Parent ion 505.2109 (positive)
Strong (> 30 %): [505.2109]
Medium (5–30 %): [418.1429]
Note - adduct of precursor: [M+H]+. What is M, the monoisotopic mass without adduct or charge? 504.2041. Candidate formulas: C27H29ClN6O2 (-0.8 ppm), C16H33F5N4O6S (-0.9 ppm), C20H42ClN2O4PS2 (+4.8 ppm); 164 CHNOPSFCl formulas within 5 ppm. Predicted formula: C27H29ClN6O2. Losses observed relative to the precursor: C4H9NO (morpholine) to 418.1429. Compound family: Benzene and substituted derivatives / Anilides. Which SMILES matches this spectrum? Cc1c(C(=O)Nc2ccc(N3CCC(N4CCOCC4)CC3)c(C#N)c2)cnn1-c1ccc(Cl)cc1. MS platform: Orbitrap ID-X. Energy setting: 20% (normalized).
